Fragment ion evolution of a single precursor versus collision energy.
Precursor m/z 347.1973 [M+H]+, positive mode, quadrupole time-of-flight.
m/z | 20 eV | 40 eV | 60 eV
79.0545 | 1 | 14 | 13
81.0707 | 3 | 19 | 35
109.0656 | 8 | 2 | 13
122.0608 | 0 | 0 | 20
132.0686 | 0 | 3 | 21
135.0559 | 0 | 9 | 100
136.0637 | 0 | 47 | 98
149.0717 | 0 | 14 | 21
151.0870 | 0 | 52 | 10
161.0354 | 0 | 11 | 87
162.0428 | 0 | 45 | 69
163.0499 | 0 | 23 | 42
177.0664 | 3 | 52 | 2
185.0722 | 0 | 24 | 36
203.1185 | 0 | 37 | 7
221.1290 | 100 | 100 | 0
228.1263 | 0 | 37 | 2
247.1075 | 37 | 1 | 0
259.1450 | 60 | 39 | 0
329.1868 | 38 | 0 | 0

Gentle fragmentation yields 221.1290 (C12H17N2O2+) as the main ion, while stronger fragmentation makes 135.0559 (C7H7N2O+) the main ion.
Identify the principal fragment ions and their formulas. 329.1868 C19H25N2O3+; 259.1450 C15H19N2O2+; 247.1075 C13H15N2O3+; 221.1290 C12H17N2O2+; 203.1185 C12H15N2O+; 185.0722 C11H9N2O+; 177.0664 C9H9N2O2+; 163.0499 C8H7N2O2+
Give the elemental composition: C19H26N2O4
Deduced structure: CN1C(=O)C(C)(C)COc2ccc(NC(=O)CC3(O)CCCC3)cc21
